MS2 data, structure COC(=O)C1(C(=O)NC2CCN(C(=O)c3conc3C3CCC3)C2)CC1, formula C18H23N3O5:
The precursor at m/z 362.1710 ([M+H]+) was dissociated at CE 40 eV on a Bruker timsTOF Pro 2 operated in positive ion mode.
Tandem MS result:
major: [95.0131 [C5H3O2+],127.0395 [C6H7O3+],150.0555 [C8H8NO2+],213.1242 [C10H17N2O3+]]
moderate: [70.0651 [C4H8N+],99.0442 [C5H7O2+],122.0603 [C7H8NO+],167.0820 [C8H11N2O2+],181.0979 [C9H13N2O2+],196.0967 [C10H14NO3+]]
minor: [164.0714 [C9H10NO2+],219.1127 [C12H15N2O2+]]
